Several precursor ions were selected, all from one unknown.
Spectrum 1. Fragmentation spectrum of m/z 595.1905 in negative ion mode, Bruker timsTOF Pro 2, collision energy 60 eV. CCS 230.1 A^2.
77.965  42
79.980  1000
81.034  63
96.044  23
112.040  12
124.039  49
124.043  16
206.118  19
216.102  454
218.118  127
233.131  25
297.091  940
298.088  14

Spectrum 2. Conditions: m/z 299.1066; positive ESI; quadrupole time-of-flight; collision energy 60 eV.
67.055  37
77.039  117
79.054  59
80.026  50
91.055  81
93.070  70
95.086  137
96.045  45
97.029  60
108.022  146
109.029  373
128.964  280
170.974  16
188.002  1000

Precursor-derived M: 298.0989 from 595.1905 as [2M-H]-; 298.0993 from 299.1066 as [M+H]+.
What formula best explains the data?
C13H18N2O4S
Which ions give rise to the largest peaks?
from the [M+H]+ precursor, 188.002 C6H6NO4S+; 128.964 C4HO3S+; 109.029 C6H5O2+; 108.022 C6H4O2+; 95.086 C7H11+
Tentative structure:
Cc1oc(S(N)(=O)=O)cc1C(=O)NCC1CC=CCC1
